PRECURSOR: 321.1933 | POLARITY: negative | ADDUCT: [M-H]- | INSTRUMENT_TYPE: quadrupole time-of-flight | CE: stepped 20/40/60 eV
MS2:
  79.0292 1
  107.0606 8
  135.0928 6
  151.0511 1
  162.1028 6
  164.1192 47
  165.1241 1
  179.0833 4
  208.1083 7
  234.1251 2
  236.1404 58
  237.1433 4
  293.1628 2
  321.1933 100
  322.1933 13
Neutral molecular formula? C16H26N4O3. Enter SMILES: CCOC(=O)c1[nH]c(C2CCN(C(=O)CN(C)C)CC2)nc1C. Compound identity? ethyl 2-{1-[2-(dimethylamino)acetyl]piperidin-4-yl}-4-methyl-1H-imidazole-5-carboxylate.
